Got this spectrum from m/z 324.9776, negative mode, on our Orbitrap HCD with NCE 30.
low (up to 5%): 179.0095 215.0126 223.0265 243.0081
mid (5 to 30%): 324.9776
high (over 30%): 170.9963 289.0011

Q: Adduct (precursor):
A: [M-H]-
Q: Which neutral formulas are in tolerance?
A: C14H9Cl2FN2S (+0.4 ppm), C11H4ClFN4O5 (-1.7 ppm), C12H8ClN2O5P (-3.2 ppm), C13H8Cl2N2O4 (-3.8 ppm), C10H7ClF3N2O3P (+4.2 ppm); 49 CHNOPSFCl formulas within 5 ppm
Q: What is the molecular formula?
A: C13H8Cl2N2O4
Q: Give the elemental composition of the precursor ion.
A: C13H7Cl2N2O4-
Q: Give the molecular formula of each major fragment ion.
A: 289.0011 C13H6ClN2O4-; 170.9963 C6H4ClN2O2-
Q: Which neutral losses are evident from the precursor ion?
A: ClH (hydrogen chloride) to 289.0011
Q: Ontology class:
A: Anilides
Q: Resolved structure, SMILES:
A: O=C(Nc1ccc([N+](=O)[O-])cc1Cl)c1cc(Cl)ccc1O
Q: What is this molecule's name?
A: niclosamide
